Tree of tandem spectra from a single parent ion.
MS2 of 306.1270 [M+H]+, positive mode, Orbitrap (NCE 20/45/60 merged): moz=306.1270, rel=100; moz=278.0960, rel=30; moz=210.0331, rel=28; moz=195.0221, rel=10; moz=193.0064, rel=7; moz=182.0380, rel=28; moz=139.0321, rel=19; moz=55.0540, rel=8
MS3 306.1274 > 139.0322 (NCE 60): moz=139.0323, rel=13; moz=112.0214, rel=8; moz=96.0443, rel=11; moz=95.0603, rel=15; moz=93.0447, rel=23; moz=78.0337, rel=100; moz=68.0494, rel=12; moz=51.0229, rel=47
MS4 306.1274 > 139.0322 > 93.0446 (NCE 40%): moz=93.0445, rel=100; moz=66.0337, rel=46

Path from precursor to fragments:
C15H20N3O2S+ -(C9H13NO2)-> C6H7N2S+ -(CH2S)-> C5H5N2+
- what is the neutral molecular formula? C15H19N3O2S
- Can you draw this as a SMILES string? CCC1(CNC(=O)c2cnc3c(c2)NC(=O)CS3)CCC1
